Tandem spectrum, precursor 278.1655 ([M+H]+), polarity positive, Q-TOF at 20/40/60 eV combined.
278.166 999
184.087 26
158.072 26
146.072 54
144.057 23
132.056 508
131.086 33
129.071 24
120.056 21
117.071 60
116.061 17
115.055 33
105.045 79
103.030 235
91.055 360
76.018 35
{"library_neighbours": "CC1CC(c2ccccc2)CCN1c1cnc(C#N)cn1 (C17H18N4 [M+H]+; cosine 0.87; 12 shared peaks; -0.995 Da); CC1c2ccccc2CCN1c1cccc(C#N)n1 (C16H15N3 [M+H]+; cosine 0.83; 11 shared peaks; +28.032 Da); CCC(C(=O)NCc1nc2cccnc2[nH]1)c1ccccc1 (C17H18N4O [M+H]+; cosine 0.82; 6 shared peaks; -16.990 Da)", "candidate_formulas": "C18H19N3 (+1.2 ppm), C8H17F2N9 (+2.6 ppm), C15H20FN3O (-2.9 ppm), C12H21F2N3O2 (-7.1 ppm), C14H25ClFNO (-9.5 ppm); 11 CHNOPSFCl formulas within 10 ppm", "formula": "C18H19N3", "smiles": "N#Cc1ccc(N2CCC(Cc3ccccc3)CC2)nc1", "name": "6-(4-benzylpiperidin-1-yl)pyridine-3-carbonitrile"}
